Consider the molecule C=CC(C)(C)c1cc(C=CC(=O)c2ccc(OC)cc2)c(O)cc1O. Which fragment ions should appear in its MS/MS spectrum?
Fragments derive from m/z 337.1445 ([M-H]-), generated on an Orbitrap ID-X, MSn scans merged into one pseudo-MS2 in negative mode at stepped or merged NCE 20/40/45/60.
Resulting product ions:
m/z	intensidad [%]
337.1424	100
93.0345	67
229.0861	38
201.0917	30
187.0761	27
108.0216	25
187.0398	14
161.0608	11
120.0215	6
92.0266	6
281.0808	5
